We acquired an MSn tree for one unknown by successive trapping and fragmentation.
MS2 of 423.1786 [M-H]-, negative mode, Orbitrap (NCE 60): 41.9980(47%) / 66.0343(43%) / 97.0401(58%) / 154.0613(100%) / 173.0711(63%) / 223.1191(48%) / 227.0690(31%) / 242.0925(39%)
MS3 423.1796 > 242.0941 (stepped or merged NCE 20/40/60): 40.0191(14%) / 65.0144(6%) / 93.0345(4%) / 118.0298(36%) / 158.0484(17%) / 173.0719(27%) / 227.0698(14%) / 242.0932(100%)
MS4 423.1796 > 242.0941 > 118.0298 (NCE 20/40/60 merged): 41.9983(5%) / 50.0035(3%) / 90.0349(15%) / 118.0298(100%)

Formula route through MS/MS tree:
C21H23N6O4- -(C8H11N3O2)-> C13H12N3O2-
Q: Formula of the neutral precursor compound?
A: C21H24N6O4
Q: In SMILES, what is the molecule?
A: COc1ccccc1-c1cc(C(=O)N2CCN(c3cc(=O)n(C)c(=O)n3C)CC2)[nH]n1
